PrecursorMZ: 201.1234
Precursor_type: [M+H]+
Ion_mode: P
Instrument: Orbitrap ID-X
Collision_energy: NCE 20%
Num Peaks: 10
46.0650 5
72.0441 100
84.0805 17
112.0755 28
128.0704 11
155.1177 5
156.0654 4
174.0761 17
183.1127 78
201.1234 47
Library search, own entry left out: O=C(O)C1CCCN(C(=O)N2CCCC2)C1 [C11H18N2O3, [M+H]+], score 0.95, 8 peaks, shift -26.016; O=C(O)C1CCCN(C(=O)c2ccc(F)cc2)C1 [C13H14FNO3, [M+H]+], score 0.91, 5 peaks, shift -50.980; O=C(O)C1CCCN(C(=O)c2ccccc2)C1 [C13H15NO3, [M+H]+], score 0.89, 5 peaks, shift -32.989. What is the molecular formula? C9H16N2O3. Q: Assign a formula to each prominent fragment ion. 183.1127 C9H15N2O2+; 156.0654 C7H10NO3+; 155.1177 C8H15N2O+; 128.0704 C6H10NO2+; 112.0755 C6H10NO+; 84.0805 C5H10N+; 72.0441 C3H6NO+; 46.0650 C2H8N+. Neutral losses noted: H2O (water) to 183.1127, C2H7N (dimethylamine or ethylamine) to 156.0654, CH2O2 (formic acid (or H2O + CO)) to 155.1177. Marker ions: 84.0805 = tetrahydropyridinium (piperidine type). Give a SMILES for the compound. CN(C)C(=O)N1CCCC(C(=O)O)C1.
